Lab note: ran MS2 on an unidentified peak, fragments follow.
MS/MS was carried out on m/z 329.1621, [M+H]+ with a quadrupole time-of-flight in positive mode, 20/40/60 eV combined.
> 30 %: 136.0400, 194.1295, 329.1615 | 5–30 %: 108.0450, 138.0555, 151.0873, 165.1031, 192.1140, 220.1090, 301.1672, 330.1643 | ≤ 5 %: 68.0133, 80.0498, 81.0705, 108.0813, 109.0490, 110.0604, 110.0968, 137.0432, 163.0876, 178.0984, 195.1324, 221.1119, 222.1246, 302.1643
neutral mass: 328.1535
precursor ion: C17H21N4O3+
fragments: 220.1090 C11H14N3O2+; 194.1295 C10H16N3O+; 138.0555 C7H8NO2+; 136.0400 C7H6NO2+; 108.0450 C6H6NO+
formula: C17H20N4O3
rdbe: 10
groups: amide, pyrrolidine
smiles: Cc1nnc(C23CCCC2CN(C(=O)c2conc2C2CC2)C3)o1
